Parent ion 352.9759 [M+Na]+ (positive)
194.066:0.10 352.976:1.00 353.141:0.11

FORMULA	C11H11IN2O2
INSTRUMENT	Orbitrap ID-X
COLLISION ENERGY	NCE 20/30/60 merged
